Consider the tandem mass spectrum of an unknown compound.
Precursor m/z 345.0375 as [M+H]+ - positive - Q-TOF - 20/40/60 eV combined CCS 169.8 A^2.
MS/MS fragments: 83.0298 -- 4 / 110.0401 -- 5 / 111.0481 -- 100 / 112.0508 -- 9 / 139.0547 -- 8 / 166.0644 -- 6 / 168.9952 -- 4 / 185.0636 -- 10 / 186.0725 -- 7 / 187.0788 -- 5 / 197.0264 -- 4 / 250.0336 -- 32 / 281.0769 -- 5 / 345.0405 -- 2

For [M+H]+ the neutral molecule weighs 345.0375 - 1.0073 = 344.0302.
Taking C13H13FN2O4S2 from the 136 candidates at 10 ppm (+0.4 ppm error, RDBE 8).
Reading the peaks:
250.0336 C12H9FNO2S+, loss of CH5NO2S
110.0401 C6H5FN+, loss of C7H9NO4S2
Cleaved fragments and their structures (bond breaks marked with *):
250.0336 *c1cccc(S(=O)(=O)Nc2ccccc2F)c1
110.0401 *Nc1ccccc1F
Structure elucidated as CNS(=O)(=O)c1cccc(S(=O)(=O)Nc2ccccc2F)c1; its formula is C13H13FN2O4S2.
